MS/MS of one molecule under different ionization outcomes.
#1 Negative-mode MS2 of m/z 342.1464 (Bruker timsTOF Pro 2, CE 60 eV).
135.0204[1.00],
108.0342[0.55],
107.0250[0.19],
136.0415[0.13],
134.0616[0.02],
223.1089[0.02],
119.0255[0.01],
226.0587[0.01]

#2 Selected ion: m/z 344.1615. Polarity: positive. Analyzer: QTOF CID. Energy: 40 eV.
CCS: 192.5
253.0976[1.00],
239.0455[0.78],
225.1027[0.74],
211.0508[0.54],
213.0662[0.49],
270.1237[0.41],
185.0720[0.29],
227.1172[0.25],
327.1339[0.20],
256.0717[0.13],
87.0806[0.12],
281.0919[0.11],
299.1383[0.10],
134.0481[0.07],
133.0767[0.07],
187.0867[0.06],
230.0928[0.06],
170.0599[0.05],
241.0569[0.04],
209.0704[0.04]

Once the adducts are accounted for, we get 343.1537 from 342.1464 as [M-H]-; 343.1542 from 344.1615 as [M+H]+.
Formula: C18H21N3O4
Fragments: from the [M+H]+ precursor, 253.0976 C15H13N2O2+, 239.0455 C13H7N2O3+, 225.1027 C14H13N2O+, 213.0662 C12H9N2O2+, 211.0508 C12H7N2O2+
Smiles: CCOC(CC)C(=O)Nc1ccc(Oc2cccc(C(N)=O)c2)nc1
Name: 3-{[5-(2-ethoxybutanamido)pyridin-2-yl]oxy}benzamide
